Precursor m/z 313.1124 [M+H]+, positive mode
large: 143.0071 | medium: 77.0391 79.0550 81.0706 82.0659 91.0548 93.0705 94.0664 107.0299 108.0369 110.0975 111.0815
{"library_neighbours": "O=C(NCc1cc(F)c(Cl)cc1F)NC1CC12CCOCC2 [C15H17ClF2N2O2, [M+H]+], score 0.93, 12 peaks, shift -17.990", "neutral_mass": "312.1041", "formula": "C15H18ClFN2O2", "fragments": "143.0071 C7H5ClF+, 111.0815 C7H11O+, 91.0548 C7H7+, 81.0706 C6H9+, 77.0391 C6H5+", "smiles": "O=C(NCc1c(F)cccc1Cl)NC1CC12CCOCC2", "instrument": "Bruker timsTOF Pro 2", "collision_energy": "60 eV"}
